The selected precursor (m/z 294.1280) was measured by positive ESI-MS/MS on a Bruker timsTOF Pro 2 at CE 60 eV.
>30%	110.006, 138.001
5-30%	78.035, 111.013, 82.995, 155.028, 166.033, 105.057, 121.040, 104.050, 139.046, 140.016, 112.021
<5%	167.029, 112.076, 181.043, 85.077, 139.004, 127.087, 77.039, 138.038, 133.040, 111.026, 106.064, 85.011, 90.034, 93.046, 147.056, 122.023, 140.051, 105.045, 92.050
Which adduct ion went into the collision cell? [M+H]+. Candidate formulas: C14H19N3O2S (+3.2 ppm), C11H18ClF2N5 (-3.9 ppm), C16H17F2NO2 (-6.9 ppm); 28 CHNOPSFCl formulas within 10 ppm. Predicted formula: C14H19N3O2S. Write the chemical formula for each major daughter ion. 166.033 C8H8NOS+; 140.016 C6H6NOS+; 139.046 C7H9NS+; 138.001 C6H4NOS+; 121.040 C6H5N2O+; 112.021 C5H6NS+; 110.006 C5H4NS+; 78.035 C5H4N+. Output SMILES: CCSc1ccc(C(=O)N2CCNC(=O)C2(C)C)cn1.
